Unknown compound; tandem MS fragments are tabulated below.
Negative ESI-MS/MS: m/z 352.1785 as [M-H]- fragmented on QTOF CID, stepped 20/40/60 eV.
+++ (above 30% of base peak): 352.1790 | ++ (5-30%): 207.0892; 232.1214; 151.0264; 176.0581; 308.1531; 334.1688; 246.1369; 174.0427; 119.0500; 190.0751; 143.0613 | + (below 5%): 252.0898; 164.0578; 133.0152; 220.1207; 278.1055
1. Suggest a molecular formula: C19H23N5O2
2. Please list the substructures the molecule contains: benzene ring, morpholine, pyrazole, pyrimidine
3. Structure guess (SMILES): CC(C)(C)n1ncc2c(=O)[nH]c(N3CCOC(c4ccccc4)C3)nc21
